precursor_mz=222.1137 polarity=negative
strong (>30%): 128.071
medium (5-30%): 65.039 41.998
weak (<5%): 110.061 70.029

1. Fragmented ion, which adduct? [M-H]-
2. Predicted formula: C12H17NO3
3. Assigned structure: O=C(NC1(C(=O)O)CCCC1)C1CC=CC1
4. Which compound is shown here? 1-(Cyclopent-3-ene-1-carboxamido)cyclopentane-1-carboxylic acid
5. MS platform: Orbitrap ID-X
6. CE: 60% (normalized)
